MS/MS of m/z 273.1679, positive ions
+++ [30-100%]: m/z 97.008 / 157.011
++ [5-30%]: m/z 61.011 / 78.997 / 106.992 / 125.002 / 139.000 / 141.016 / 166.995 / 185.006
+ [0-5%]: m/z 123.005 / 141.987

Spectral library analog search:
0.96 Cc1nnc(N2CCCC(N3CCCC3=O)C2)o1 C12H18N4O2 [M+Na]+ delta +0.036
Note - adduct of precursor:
[M+Na]+
Formula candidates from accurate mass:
C12H26O5 (+2.6 ppm), C13H22N4O (-2.7 ppm)
Molecular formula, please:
C13H22N4O
Which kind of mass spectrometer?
Orbitrap ID-X
Which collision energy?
NCE 60%
